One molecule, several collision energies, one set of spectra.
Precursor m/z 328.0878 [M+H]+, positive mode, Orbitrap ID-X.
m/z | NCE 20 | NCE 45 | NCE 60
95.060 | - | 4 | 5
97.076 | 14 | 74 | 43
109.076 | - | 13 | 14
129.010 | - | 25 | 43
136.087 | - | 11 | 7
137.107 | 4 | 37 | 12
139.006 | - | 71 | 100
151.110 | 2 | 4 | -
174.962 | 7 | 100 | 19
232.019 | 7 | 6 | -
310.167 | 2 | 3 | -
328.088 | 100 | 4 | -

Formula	C14H18ClN3O2S
Smiles	Cc1cc(C)n(CC(C)NS(=O)(=O)c2ccc(Cl)cc2)n1
